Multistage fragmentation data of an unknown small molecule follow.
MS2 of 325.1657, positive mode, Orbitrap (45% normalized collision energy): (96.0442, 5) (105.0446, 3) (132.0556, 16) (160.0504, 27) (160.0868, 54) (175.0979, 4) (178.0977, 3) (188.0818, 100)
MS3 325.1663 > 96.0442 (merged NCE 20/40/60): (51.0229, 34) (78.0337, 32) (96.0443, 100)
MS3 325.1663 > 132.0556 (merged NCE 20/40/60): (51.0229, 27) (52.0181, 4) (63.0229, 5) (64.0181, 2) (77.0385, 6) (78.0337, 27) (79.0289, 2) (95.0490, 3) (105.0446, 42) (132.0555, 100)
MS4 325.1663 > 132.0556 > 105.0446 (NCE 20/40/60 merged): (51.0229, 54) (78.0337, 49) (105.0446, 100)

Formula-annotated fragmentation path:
C18H21N4O2+ -(C11H15NO2)-> C7H6N3+ -(CHN)-> C6H5N2+
- What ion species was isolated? [M+H]+
- Predicted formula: C18H20N4O2
- Compound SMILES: CCOc1cccc(NC(=O)c2cc3cnn(CC)c3nc2C)c1
